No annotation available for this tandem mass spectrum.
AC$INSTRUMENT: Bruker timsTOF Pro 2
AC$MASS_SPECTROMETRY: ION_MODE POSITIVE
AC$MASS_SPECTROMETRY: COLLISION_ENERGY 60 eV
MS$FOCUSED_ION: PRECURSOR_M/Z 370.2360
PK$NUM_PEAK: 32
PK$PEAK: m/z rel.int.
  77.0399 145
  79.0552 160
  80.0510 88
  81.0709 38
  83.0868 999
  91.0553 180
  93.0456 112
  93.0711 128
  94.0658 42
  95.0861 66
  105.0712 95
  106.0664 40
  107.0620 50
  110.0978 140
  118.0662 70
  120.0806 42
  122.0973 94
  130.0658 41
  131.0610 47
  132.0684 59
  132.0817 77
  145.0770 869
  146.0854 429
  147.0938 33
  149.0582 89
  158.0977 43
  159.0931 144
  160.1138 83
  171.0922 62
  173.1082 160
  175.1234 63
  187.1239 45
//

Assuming [M+H]+, subtracting the adduct gives 370.2360 - 1.0073 = 369.2287 Da for the neutral.
With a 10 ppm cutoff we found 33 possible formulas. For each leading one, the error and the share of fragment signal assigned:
C16H28FN7O2 -0.3 ppm, 99%
C17H32N5O2P -1.7 ppm, 99%
C19H27N7O +2.7 ppm, 100%
Fragment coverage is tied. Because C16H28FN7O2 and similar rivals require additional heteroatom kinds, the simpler C19H27N7O is chosen (+2.7 ppm; RDBE 10).
Top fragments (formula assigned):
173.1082 C11H13N2+, loss of C8H15N5O
146.0854 C9H10N2+, loss of C10H18N5O
145.0770 C9H9N2+, loss of C10H19N5O
91.0553 C7H7+, loss of C12H21N7O
83.0868 C6H11+, loss of C13H17N7O
79.0552 C6H7+, loss of C13H21N7O
77.0399 C6H5+, loss of C13H23N7O
Confirmed: CC1(C(=O)NCC23CCCC2CN(c2ccc4nnnn4n2)C3)CCCC1 (C19H27N7O).
